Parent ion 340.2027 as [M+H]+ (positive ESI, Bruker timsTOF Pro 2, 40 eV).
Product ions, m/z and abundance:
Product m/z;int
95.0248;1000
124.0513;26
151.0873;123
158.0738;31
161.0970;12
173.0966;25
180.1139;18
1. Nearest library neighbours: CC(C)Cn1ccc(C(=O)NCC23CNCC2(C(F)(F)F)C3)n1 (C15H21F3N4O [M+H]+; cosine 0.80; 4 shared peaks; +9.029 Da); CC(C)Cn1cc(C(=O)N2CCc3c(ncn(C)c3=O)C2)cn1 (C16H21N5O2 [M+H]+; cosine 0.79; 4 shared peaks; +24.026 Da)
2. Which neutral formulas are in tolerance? C20H25N3O2 (+2.2 ppm), C18H30NO3P (-2.7 ppm), C15H26ClN7 (+4.7 ppm); 29 CHNOPSFCl formulas within 10 ppm
3. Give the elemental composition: C20H25N3O2
4. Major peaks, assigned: 151.0873 C8H11N2O+; 95.0248 C4H3N2O+
5. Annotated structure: COc1ccc(C2=CCN(C(=O)c3cnn(C(C)(C)C)c3)CC2)cc1
